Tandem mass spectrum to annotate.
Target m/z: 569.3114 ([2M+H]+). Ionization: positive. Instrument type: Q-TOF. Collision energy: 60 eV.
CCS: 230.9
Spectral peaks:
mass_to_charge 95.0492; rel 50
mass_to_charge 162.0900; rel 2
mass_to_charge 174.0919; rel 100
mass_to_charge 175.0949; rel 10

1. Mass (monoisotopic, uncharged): 284.1525
2. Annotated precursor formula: C34H41N4O4+
3. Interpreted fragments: 174.0919 C11H12NO+, 95.0492 C6H7O+
4. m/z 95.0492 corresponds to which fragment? C6H7O+
5. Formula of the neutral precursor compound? C17H20N2O2
6. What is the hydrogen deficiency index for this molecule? 9
7. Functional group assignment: lactam, secondary amine, benzene ring, furan
8. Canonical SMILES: Cc1ccc(CNCc2ccc(N3CCCC3=O)cc2)o1
9. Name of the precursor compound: 1-[4-({[(5-methylfuran-2-yl)methyl]amino}methyl)phenyl]pyrrolidin-2-one
